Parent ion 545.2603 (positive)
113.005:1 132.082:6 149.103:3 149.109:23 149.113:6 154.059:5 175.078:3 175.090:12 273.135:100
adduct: [2M+H]+
formula: C14H16N4O2
rdbe: 9
smiles: Cc1cc(NC(=O)N2CCCC2c2cccnc2)no1
instrument: Bruker timsTOF Pro 2
collision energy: 40 eV
